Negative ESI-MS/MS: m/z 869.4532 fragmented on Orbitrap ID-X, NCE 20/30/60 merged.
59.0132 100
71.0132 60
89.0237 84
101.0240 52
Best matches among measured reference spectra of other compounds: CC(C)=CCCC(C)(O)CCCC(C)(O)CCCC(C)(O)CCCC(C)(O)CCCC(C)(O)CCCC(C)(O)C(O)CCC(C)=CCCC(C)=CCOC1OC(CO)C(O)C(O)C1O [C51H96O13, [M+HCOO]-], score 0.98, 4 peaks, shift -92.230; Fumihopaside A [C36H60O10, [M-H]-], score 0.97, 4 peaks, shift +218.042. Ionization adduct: [M-H]-. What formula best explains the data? C44H70O17. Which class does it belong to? Steroids and steroid derivatives. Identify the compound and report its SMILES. CC1CCC2(OC1)OC1CC3C4CC=C5CC(OC6OC(CO)C(OC7OCC(O)C(O)C7O)C(O)C6OC6OC(C)C(O)C(O)C6O)CCC5(C)C4CCC3(C)C1(O)C2C. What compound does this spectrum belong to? 17-Hydroxy sprengerinin C.
